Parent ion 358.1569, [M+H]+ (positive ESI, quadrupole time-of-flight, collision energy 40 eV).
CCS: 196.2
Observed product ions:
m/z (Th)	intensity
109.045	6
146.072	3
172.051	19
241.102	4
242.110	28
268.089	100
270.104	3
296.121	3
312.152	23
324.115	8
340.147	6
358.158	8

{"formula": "C19H20FN3O3", "smiles": "COCC(C)(O)C(=O)Nc1ccc2[nH]c(Cc3ccc(F)cc3)nc2c1", "name": "N-{2-[(4-fluorophenyl)methyl]-1H-1,3-benzodiazol-5-yl}-2-hydroxy-3-methoxy-2-methylpropanamide"}
